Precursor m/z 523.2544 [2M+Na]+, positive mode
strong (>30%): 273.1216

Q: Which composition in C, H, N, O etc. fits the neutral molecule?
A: C13H18N2O3
Q: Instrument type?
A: Bruker timsTOF Pro 2
Q: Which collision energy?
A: 40 eV
Q: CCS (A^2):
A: 241.7
